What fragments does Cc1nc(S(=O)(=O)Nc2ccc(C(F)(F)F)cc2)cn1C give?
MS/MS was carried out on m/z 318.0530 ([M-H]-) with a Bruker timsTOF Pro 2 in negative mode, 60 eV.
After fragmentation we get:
|Peak|M/Z|height [%]|
|---|---|---|
|1|95.025|10|
|2|95.062|9|
|3|96.033|3|
|4|114.036|8|
|5|138.017|16|
|6|138.021|3|
|7|145.027|3|
|8|158.022|100|
|9|159.029|61|
|10|172.044|3|
|11|185.032|7|
|12|198.048|15|
|13|218.053|23|
|14|223.035|3|
|15|238.059|24|
|16|239.068|5|
